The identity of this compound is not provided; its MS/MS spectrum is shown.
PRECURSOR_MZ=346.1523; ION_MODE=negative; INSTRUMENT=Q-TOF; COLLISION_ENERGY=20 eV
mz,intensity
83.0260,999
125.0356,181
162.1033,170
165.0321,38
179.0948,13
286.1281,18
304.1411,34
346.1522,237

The [M-H]- assignment implies a neutral mass of 346.1523 + 1.0073 = 347.1596 Da.
With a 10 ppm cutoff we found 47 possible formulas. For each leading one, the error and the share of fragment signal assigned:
C16H21N5O4 +0.6 ppm, 100%
C13H22FN5O5 -2.7 ppm, 100%
C11H22ClN9O2 +3.1 ppm, 100%
C10H22N9O3P +3.6 ppm, 100%
Rather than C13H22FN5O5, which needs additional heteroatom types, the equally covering C16H21N5O4 is selected (+0.6 ppm, RDBE 9).
Product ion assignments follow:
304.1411 C14H18N5O3-, loss of C2H2O
165.0321 C7H5N2O3-, loss of C9H15N3O
162.1033 C9H12N3-, loss of C7H8N2O4
125.0356 C5H5N2O2-, loss of C11H15N3O2
83.0260 C3H3N2O-, loss of C13H17N3O3
Fragment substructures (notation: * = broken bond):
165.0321 *C(=O)Cn1ccc(=O)n(C)c1=O
125.0356 *n1ccc(=O)n(C)c1=O
83.0260 *c1noc(C)n1
Best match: c1(=O)ccn(CC(=O)NC2(c3noc(C)n3)CCCCC2)c(=O)n1C [C16H21N5O4]
